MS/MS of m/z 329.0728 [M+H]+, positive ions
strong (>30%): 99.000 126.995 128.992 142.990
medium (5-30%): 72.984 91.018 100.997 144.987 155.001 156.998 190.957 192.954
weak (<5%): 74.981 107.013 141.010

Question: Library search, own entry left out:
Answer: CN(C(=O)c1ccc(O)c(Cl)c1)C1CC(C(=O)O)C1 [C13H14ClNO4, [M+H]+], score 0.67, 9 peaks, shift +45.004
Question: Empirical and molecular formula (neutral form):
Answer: C14H17ClN2O3S
Question: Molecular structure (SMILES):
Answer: Cc1cc(C)n(S(=O)(=O)c2ccc(Cl)c(OCCC)c2)n1
Question: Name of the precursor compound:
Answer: 1-(4-chloro-3-propoxybenzenesulfonyl)-3,5-dimethyl-1H-pyrazole
Question: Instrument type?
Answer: Bruker timsTOF Pro 2
Question: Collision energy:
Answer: 40 eV
Question: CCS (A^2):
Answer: 174.8
